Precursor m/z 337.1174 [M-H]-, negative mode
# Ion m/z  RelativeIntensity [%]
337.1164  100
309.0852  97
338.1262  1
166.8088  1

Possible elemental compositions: C8H19F4N6O2P (+1.0 ppm), C17H17F3N2O2 (+1.4 ppm), C11H23Cl2F3N4 (-1.5 ppm), C11H19FN4O7 (+2.7 ppm), C13H24Cl2N4O2 (-8.7 ppm); 71 CHNOPSFCl formulas within 10 ppm
Which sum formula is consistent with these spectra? C17H17F3N2O2
Main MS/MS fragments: 309.0852 C15H12F3N2O2-
Any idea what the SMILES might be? O=C(Nc1ccc(CCC(F)(F)F)cc1)c1coc(C2CCC2)n1
Instrument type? Bruker timsTOF Pro 2
CE: 20 eV
